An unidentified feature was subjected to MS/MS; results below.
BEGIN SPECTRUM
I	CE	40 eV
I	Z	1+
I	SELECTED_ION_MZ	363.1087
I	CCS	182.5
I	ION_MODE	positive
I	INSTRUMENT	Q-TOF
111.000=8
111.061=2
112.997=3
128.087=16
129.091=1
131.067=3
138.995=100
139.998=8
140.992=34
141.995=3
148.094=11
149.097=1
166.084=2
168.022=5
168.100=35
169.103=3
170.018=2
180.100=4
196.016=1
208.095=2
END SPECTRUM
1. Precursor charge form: [M+H]+
2. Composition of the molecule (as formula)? C16H18ClF3N2O2
3. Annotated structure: CC1(C)C(C(F)(F)F)CCN1C(=O)CNC(=O)c1cccc(Cl)c1
4. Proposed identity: 3-chloro-N-{2-[2,2-dimethyl-3-(trifluoromethyl)pyrrolidin-1-yl]-2-oxoethyl}benzamide
